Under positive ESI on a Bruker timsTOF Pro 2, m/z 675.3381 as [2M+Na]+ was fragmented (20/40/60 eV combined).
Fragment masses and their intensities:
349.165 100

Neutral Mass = 326.1743
Formula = C18H22N4O2
